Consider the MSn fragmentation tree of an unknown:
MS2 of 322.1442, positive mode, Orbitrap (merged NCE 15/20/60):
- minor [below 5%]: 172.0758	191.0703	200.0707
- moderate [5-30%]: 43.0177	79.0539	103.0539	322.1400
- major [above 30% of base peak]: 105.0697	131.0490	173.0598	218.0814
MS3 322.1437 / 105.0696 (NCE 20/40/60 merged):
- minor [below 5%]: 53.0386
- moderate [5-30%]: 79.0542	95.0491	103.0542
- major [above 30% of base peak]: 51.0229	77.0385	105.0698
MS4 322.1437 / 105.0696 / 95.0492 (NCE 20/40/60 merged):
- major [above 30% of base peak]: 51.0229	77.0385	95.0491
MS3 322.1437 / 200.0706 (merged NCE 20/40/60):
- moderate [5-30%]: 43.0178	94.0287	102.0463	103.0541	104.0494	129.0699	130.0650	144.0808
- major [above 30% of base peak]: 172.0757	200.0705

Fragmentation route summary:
C20H20NO3+, minus C12H11NO3 gives C8H9+
C20H20NO3+, minus C8H10O gives C12H10NO2+
Q: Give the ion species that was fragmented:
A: [M+H]+
Q: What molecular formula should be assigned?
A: C20H19NO3
Q: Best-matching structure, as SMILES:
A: CC(c1ccccc1)N1C(=O)C(O)=C(C(C)=O)C1c1ccccc1
